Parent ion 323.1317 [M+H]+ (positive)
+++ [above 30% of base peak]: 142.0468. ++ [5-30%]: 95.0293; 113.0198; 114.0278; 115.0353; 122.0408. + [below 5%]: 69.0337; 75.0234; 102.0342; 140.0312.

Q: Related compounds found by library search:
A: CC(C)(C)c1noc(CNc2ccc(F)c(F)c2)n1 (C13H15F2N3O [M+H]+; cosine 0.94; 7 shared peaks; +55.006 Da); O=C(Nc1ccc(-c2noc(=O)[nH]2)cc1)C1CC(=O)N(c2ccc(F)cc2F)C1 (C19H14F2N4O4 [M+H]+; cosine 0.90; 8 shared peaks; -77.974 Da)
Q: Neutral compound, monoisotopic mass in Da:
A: 322.1241
Q: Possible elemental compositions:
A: C15H16F2N4O2 (+0.9 ppm), C10H14N10O3 (-1.9 ppm), C15H24F2OS2 (+2.4 ppm), C10H22F3N2O4P (-7.8 ppm), C12H20F2N4O2S (-9.6 ppm); 52 CHNOPSFCl formulas within 10 ppm
Q: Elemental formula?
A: C15H16F2N4O2
Q: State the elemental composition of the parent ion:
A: C15H17F2N4O2+
Q: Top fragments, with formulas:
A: 142.0468 C7H6F2N+; 115.0353 C6H5F2+; 95.0293 C6H4F+
Q: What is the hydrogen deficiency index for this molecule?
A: 9
Q: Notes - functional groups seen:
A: amide; tertiary amine; benzene ring; aryl fluoride
Q: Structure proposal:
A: CN(CC(=O)Nc1cc(F)cc(F)c1)Cc1noc(C2CC2)n1
Q: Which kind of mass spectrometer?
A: Bruker timsTOF Pro 2
Q: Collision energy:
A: 60 eV
Q: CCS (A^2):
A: 177.7
